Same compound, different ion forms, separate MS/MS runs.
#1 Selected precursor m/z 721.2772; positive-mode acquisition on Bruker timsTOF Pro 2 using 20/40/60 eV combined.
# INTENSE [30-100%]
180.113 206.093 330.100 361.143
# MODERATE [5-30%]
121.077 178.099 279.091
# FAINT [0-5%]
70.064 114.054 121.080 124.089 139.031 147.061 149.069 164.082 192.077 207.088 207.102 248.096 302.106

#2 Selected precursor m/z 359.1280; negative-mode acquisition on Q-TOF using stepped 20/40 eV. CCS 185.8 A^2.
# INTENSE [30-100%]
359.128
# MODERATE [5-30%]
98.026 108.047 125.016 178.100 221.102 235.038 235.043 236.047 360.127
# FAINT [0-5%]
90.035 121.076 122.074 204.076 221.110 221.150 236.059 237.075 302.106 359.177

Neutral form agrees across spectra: 360.1350 from 721.2772 as [2M+H]+, 360.1353 from 359.1280 as [M-H]-.
1. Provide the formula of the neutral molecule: C18H21ClN4O2
2. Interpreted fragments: from the [2M+H]+ precursor, 361.143 C18H22ClN4O2+; 330.100 C17H17ClN3O2+; 206.093 C10H12N3O2+; 180.113 C9H14N3O+; 121.077 C7H9N2+
3. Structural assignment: CN1C(=O)CC(C(=O)NCCc2cccc(Cl)c2)C1c1cnn(C)c1
4. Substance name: N-[2-(3-chlorophenyl)ethyl]-1-methyl-2-(1-methyl-1H-pyrazol-4-yl)-5-oxopyrrolidine-3-carboxamide
